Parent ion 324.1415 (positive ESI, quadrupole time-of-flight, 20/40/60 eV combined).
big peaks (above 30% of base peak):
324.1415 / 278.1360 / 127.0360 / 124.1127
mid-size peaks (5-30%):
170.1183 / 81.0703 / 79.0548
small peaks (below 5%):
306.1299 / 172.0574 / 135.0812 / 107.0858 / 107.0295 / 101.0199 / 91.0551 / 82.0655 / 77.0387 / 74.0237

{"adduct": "[M+H]+", "formula": "C17H19F2NO3", "smiles": "O=C(O)C1CC2CCCCC2N1C(=O)Cc1cccc(F)c1F", "name": "1-[2-(2,3-difluorophenyl)acetyl]-octahydro-1H-indole-2-carboxylic acid"}
